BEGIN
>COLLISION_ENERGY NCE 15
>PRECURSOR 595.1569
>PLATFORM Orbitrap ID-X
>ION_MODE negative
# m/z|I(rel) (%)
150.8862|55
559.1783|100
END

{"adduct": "[M+Cl]-", "neutral_mass": "560.1871", "candidate_formulas": "C30H26F2N4O5 (+0.7 ppm), C22H30F2N6O7S (+1.8 ppm), C19H34FN4O12P (-3.5 ppm), C31H33N2O4PS (-4.2 ppm), C15H31F3N6O13 (-4.7 ppm); 308 CHNOPSFCl formulas within 5 ppm", "formula": "C30H26F2N4O5", "fragments": "559.1783 C30H25F2N4O5-", "neutral_losses": "ClH (hydrogen chloride) to 559.1783", "class": "Anilides", "smiles": "c1cnc2cc(OC)c(OC)cc2c1Oc1ccc(NC(=O)c2nn(-c3ccc(F)cc3C)cc2OCC)cc1F"}
